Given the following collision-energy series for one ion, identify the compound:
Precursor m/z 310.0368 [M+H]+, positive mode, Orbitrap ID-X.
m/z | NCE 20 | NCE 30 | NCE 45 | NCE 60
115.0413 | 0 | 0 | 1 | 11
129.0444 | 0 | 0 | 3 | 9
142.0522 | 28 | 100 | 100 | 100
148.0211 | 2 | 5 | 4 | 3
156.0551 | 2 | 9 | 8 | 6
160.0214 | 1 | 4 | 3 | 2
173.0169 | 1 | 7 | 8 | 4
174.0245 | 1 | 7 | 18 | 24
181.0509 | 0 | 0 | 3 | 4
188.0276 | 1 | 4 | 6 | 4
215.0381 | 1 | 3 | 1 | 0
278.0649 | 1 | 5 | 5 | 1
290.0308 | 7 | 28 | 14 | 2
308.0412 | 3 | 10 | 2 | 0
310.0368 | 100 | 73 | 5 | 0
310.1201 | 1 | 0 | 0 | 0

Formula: C12H6F3N5S
Smiles: FC(F)(F)c1nnc2sc(-c3c[nH]c4ccccc34)nn12
